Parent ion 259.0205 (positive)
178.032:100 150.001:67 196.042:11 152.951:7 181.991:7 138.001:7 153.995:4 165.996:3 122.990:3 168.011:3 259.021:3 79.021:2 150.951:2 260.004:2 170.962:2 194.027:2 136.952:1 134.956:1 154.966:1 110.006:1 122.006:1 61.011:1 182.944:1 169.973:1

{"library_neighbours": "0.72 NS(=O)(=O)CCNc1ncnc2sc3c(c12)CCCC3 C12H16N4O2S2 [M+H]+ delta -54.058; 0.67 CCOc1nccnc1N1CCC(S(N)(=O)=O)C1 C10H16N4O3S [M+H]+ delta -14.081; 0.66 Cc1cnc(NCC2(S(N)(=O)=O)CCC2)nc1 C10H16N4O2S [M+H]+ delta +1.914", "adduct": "[M+H]+", "neutral_mass": "258.0133", "formula": "C9H10N2O3S2", "groups": "sulfonamide, benzene ring, thiazole", "smiles": "CCOc1ccc2nc(S(N)(=O)=O)sc2c1", "name": "ethoxzolamide", "instrument": "Orbitrap ID-X", "collision_energy": "NCE 30"}
